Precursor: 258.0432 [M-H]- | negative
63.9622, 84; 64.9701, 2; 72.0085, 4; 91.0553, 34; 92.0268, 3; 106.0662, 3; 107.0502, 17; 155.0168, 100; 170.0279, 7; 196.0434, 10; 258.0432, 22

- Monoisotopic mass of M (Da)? 259.0514
- Deduce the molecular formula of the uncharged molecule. C10H13NO5S
- Calculated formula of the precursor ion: C10H12NO5S-
- Deduced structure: Cc1cccc(S(=O)(=O)NC(CO)C(=O)O)c1
- Which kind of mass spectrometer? Orbitrap ID-X, MSn scans merged into one pseudo-MS2
- Energy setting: stepped or merged NCE 20/30/40/60
